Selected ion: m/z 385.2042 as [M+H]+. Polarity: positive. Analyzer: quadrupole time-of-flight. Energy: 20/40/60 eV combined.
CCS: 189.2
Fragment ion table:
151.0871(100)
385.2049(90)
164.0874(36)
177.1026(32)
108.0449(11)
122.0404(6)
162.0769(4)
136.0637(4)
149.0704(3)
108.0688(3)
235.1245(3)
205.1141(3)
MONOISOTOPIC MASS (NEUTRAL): 384.1962. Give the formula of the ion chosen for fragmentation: C21H26FN4O2+. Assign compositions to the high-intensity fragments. 177.1026 C10H13N2O+; 164.0874 C10H11FN+; 151.0871 C8H11N2O+; 149.0704 C8H9N2O+; 122.0404 C7H5FN+; 108.0449 C6H6NO+. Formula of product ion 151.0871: C8H11N2O+. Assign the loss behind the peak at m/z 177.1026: C11H13FN2O. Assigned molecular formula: C21H25FN4O2. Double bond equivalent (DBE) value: 11. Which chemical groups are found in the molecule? lactam; methoxy; tertiary amine; aniline nitrogen; benzene ring; pyridine; piperazine. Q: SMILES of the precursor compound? COc1ccnc(N2CCN(C3CCCN(c4ccccc4F)C3=O)CC2)c1.
